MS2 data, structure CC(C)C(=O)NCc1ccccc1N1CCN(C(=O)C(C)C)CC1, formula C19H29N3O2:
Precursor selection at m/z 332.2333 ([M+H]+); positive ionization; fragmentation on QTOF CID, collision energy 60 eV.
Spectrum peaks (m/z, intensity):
INTENSE [>30%]:
118.0661 [C8H8N+]; 120.0816 [C8H10N+]; 130.0662 [C9H8N+]; 131.0735 [C9H9N+]; 146.0973 [C10H12N+]
MODERATE [5-30%]:
91.0551 [C7H7+]; 174.1150 [C11H14N2+]; 175.1235 [C11H15N2+]
